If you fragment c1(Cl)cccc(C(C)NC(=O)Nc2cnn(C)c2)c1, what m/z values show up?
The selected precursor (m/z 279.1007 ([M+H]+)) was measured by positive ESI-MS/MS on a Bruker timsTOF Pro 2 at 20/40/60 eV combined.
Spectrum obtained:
# Ion m/z;I(rel)
279.1008;23
141.0779;8
139.0317;15
124.0514;100
103.0551;13
98.0719;3
97.0406;4
96.0564;4
82.0524;4
81.0450;8
77.0387;7
69.0451;5
Collision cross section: 169.6
